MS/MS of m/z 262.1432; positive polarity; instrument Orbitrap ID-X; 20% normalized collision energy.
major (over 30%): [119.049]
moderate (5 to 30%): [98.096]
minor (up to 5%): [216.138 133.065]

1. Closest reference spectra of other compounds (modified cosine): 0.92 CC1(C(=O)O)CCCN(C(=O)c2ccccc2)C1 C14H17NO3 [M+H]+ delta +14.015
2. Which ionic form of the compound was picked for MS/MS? [M+H]+
3. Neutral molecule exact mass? 261.1365
4. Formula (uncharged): C15H19NO3
5. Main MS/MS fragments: 119.049 C8H7O+; 98.096 C6H12N+
6. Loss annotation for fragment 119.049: C7H13NO2
7. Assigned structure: Cc1ccccc1C(=O)NC1(C(=O)O)CCCCC1
